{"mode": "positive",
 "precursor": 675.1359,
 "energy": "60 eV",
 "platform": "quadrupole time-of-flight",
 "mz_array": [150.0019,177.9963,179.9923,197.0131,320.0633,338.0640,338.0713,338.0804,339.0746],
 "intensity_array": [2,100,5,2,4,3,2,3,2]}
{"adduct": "[2M+H]+", "formula": "C16H11N5O2S", "precursor_ion": "C32H23N10O4S2+", "smiles": "[nH]1cnnc1-c1cccc(NC(=O)c2csc(-c3ccoc3)n2)c1"}
